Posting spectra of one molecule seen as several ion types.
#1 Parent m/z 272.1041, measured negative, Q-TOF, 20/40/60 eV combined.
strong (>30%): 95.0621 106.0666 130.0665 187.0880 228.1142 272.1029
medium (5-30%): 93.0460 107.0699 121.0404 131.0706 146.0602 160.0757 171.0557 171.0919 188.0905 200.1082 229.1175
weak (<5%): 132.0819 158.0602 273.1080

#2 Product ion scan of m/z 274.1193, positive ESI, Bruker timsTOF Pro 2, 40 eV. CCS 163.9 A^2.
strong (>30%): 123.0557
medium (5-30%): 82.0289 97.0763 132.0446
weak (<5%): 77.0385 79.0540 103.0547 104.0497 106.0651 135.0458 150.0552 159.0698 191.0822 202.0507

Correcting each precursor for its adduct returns 273.1114 from 272.1041 as [M-H]-, 273.1120 from 274.1193 as [M+H]+.
Question: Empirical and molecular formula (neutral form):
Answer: C14H15N3O3
Question: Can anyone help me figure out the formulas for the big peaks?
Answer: from the [M+H]+ precursor, 132.0446 C8H6NO+; 123.0557 C6H7N2O+; 104.0497 C7H6N+; 97.0763 C5H9N2+; 77.0385 C6H5+
Question: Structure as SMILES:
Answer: Cc1ccc(NC(=O)c2cn(C)nc2C)cc1C(=O)O
